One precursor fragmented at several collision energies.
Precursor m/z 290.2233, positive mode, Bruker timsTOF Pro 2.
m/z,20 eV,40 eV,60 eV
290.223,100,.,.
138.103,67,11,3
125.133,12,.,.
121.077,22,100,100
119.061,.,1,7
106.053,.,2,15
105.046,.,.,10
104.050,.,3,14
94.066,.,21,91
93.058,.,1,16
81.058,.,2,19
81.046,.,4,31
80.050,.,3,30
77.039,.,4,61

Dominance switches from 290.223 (C17H28N3O+) to 121.077 (C7H9N2+) across the collision energy range.
ADDUCT	[M+H]+
FRAGMENTS	138.103 C7H12N3+; 125.133 C9H17+; 121.077 C7H9N2+; 106.053 C6H6N2+; 104.050 C7H6N+; 94.066 C6H8N+; 93.058 C6H7N+; 81.058 C5H7N+
FORMULA	C17H27N3O
SMILES	CC(C)C1CCC(C(=O)NC2CCc3[nH]ncc3C2)CC1
